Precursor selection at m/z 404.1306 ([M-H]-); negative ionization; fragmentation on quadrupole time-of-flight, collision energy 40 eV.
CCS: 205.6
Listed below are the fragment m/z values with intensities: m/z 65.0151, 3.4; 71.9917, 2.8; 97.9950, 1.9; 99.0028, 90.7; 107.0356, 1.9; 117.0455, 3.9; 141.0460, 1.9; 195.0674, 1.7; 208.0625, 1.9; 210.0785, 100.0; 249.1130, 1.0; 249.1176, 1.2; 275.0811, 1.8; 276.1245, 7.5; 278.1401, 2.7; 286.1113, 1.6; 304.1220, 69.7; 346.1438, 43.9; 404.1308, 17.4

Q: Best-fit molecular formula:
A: C20H19N7OS
Q: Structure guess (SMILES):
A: O=C(Nc1nccs1)C1CCN(c2ncnc3c2cnn3-c2ccccc2)CC1
